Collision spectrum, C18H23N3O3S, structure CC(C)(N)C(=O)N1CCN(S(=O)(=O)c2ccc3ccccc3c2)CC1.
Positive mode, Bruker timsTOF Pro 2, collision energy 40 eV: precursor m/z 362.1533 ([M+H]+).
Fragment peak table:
> 30 % at m/z 277.1010 [C14H17N2O2S+].
5–30 % at m/z 85.0765 [C4H9N2+], 86.0842 [C4H10N2+], 127.0549 [C10H7+], 191.0159 [C10H7O2S+].
≤ 5 % at m/z 155.0608.
